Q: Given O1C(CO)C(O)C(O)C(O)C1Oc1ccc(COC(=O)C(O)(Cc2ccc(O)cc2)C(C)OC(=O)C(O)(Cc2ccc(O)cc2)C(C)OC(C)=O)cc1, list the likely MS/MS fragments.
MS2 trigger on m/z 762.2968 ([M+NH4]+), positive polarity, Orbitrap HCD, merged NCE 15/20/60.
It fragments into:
strong (>30%): 107.0489 [C7H7O+]
medium (5-30%): 95.0489 [C6H7O+] 459.1654 [C24H27O9+] 565.2068 [C31H33O10+]
weak (<5%): 79.0540 [C6H7+] 145.0647 [C10H9O+] 213.0914
